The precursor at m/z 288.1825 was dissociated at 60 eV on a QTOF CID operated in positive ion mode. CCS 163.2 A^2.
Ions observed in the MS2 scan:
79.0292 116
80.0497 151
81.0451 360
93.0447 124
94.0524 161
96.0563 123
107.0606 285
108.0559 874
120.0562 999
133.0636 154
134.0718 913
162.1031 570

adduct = [M+H]+
neutral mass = 287.1746
precursor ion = C15H22N5O+
formula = C15H21N5O
smiles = Cc1cc(CN(C)C2CCCN(c3cccnn3)C2)on1
